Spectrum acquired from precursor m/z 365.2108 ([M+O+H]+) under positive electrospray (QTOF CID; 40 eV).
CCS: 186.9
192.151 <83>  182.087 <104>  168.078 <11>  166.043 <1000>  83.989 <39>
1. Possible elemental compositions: C17H28N6S (-2.9 ppm), C11H27F3N6O3 (-3.1 ppm), C17H25FN6O (+3.5 ppm), C18H30F2O4 (-7.5 ppm); 27 CHNOPSFCl formulas within 10 ppm
2. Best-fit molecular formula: C17H28N6S
3. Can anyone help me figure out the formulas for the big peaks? 166.043 C7H8N3S+
4. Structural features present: secondary amine, tertiary amine, piperazine, imidazole
5. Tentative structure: Cc1nn2c(CNC3CCC(N4CCNCC4)CC3)c(C)nc2s1
